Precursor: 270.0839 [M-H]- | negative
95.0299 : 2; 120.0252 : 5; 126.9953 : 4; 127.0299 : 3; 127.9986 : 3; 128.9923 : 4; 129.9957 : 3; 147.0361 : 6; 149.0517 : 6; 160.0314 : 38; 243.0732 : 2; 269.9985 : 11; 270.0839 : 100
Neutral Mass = 271.0921
Formula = C15H11F2N3
Name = Spautin-1
Smiles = Fc1ccc(CNc2ncnc3ccc(F)cc23)cc1
Instrument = Orbitrap ID-X
Collision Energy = stepped or merged NCE 20/45/60
